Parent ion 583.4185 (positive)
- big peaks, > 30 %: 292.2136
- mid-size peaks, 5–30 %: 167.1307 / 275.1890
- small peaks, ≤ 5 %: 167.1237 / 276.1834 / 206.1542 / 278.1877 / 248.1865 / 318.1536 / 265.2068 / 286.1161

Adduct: [2M+H]+
Formula: C15H25N5O
Fragments: 292.2136 C15H26N5O+; 275.1890 C15H23N4O+; 167.1307 C8H15N4+
Smiles: NC1CCCC(C(=O)N2CCCC(Cn3cncn3)C2)C1
Instrument: Bruker timsTOF Pro 2
Collision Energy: 20/40/60 eV combined
Ccs: 235.0
